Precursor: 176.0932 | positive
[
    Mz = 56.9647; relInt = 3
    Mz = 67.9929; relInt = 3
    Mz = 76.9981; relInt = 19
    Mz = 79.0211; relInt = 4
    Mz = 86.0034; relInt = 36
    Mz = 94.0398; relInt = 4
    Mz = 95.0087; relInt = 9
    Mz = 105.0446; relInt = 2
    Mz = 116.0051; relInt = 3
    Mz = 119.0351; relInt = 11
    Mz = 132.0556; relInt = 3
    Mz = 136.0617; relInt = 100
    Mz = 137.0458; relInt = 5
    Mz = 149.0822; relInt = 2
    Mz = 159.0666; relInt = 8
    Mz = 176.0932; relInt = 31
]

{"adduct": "[M+H]+", "formula": "C8H9N5", "fragments": "159.0666 C8H7N4+, 136.0617 C5H6N5+, 119.0351 C5H3N4+", "name": "(Z)-9-Propenyladenine", "smiles": "CC=Cn1cnc2c(N)ncnc21", "instrument": "Orbitrap ID-X", "collision_energy": "NCE 45%"}
